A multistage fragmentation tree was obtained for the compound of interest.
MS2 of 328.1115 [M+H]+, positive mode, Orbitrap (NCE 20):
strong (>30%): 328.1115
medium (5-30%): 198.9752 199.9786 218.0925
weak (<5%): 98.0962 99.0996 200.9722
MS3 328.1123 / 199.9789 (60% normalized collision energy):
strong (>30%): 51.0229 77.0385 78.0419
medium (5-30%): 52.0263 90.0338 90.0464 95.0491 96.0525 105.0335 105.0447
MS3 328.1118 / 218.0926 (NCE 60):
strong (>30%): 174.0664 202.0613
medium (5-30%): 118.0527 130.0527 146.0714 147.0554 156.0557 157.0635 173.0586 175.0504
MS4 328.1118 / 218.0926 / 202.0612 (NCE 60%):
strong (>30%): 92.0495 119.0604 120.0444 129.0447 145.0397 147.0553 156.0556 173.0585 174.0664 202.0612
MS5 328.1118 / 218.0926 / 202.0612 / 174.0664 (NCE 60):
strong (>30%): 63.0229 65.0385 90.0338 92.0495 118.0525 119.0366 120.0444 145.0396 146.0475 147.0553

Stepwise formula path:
C17H18N3O2S+, minus C6H6S gives C11H12N3O2+, minus CH4 gives C10H8N3O2+, minus CO gives C9H8N3O+
Which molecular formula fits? C17H17N3O2S
Can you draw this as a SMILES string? COc1cc2ncnc(N3CCc4sccc4C3)c2cc1OC
Compound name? 6,7-dimethoxy-4-{4H,5H,6H,7H-thieno[3,2-c]pyridin-5-yl}quinazoline
